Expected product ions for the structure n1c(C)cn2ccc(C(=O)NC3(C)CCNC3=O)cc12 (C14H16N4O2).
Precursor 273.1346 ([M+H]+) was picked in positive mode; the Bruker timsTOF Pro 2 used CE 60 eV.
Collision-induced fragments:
185.0928, 3
184.0871, 5
183.0916, 3
176.0823, 3
175.0872, 17
171.0922, 4
159.0561, 8
158.0718, 6
147.0923, 32
146.0843, 16
132.0687, 100
131.0611, 47
118.0531, 4
104.0501, 10
92.0490, 3
78.0341, 3
CCS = 168.8
